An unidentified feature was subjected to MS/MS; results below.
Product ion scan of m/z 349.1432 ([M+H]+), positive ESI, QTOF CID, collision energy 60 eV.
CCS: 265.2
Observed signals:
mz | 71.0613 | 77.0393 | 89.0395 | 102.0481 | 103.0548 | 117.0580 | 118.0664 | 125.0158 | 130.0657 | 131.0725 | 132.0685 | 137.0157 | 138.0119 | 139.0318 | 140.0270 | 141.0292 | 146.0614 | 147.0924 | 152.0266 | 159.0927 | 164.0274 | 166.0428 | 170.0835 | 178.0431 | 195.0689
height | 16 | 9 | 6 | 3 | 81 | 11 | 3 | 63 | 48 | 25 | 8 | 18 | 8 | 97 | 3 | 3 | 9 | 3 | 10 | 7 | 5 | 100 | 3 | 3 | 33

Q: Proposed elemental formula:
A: C17H21ClN4O2
Q: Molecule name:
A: 4-[(3-butyl-1,2,4-oxadiazol-5-yl)methyl]-3-(2-chlorophenyl)piperazin-2-one
Q: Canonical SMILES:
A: CCCCc1noc(CN2CCNC(=O)C2c2ccccc2Cl)n1
